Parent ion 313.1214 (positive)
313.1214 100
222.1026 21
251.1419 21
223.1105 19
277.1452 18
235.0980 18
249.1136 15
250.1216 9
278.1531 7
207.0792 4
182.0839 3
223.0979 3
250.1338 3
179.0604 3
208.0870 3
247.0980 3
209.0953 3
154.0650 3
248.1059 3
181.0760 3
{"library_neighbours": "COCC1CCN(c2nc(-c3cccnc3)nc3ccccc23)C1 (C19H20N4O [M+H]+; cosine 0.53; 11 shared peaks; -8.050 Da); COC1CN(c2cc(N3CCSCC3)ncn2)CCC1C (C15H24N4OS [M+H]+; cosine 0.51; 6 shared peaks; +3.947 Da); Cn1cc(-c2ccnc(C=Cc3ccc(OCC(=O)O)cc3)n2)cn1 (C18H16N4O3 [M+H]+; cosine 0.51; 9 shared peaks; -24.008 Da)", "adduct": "[M+H]+", "candidate_formulas": "C17H17ClN4 (-0.2 ppm), C13H22ClFO5 (+0.5 ppm), C7H15ClF2N10 (+1.1 ppm), C14H26ClFS2 (-2.3 ppm), C15H21O5P (+4.7 ppm); 25 CHNOPSFCl formulas within 5 ppm", "formula": "C17H17ClN4", "fragments": "278.1531 C17H18N4+; 277.1452 C17H17N4+; 250.1216 C15H14N4+; 249.1136 C15H13N4+; 235.0980 C14H11N4+; 223.0979 C13H11N4+; 208.0870 C13H10N3+; 207.0792 C13H9N3+", "smiles": "Cc1cc(N2CCCC2)n2ncc(-c3ccccc3Cl)c2n1", "name": "3-(2-Chlorophenyl)-5-methyl-7-(pyrrolidin-1-yl)pyrazolo)1,5-a(pyrimidine", "instrument": "Orbitrap ID-X, MSn scans merged into one pseudo-MS2", "collision_energy": "merged NCE 20/40/60"}
